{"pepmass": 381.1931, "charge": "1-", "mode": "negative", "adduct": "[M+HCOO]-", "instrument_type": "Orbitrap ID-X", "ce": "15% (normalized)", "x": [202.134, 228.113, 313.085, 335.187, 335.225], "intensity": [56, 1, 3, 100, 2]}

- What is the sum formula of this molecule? C20H24N4O
- Peak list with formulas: 335.187 C20H23N4O-
- Loss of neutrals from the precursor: CH2O2 (formic acid from the adduct) to 335.187
- Compute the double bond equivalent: 11
- What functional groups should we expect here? urea; benzene ring; imidazole
- Structure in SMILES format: CCC(C)C(NC(=O)NCc1ccccc1)c1nc2ccccc2[nH]1
